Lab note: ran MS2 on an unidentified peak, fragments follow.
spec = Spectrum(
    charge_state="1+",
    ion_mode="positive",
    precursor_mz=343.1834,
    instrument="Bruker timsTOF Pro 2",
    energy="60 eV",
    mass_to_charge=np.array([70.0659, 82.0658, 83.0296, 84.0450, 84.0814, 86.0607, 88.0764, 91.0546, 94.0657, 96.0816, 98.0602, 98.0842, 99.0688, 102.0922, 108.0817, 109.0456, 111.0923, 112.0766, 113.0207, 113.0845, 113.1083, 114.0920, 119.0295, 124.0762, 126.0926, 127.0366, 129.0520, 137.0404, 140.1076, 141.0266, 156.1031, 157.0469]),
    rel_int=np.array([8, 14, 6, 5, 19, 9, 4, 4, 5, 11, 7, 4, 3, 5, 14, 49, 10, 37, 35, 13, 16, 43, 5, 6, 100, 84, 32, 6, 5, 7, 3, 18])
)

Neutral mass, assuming [M+H]+: 343.1834 - 1.0073 = 342.1761 Da.
44 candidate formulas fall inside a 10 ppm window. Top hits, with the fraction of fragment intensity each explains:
C12H22N8O4 -0.8 ppm, 79%
C17H24F2N2O3 +1.8 ppm, 100%
C17H27FN2O2S -4.7 ppm, 71%
C20H23FN2O2 +5.2 ppm, 70%
C16H26N2O6 -8.7 ppm, 68%
No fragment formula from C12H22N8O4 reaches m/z 83.0296, yet C17H24F2N2O3 explains it as C5H4F+.
Top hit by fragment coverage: C17H24F2N2O3 [+1.8 ppm, RDBE 6]
Sub-formulas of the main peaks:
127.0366 C7H5F2+, loss of C10H20N2O3
126.0926 C7H12NO+, loss of C10H13F2NO2
114.0920 C6H12NO+, loss of C11H13F2NO2
113.0207 C6H3F2+, loss of C11H22N2O3
112.0766 C6H10NO+, loss of C11H15F2NO2
Assigned: 2-(3,4-difluorophenoxy)-1-[4-(2-methoxyethyl)-1,4-diazepan-1-yl]propan-1-one / C17H24F2N2O3 / O(c1ccc(F)c(F)c1)C(C)C(=O)N1CCCN(CCOC)CC1
